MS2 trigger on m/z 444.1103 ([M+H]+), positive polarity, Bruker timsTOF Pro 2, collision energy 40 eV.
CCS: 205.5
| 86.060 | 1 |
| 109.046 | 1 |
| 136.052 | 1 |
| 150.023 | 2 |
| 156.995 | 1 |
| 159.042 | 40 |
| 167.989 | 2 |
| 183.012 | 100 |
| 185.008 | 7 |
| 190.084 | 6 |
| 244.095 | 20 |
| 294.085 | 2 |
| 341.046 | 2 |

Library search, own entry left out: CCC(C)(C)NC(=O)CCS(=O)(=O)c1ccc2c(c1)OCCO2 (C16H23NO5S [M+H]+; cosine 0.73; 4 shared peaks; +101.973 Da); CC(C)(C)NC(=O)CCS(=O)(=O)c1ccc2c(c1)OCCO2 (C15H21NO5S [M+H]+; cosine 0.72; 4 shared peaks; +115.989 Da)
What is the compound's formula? C20H20F3NO5S
Any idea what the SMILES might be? O1CCOc2cc(S(=O)(=O)CCC(=O)N(C)Cc3ccc(C(F)(F)F)cc3)ccc21
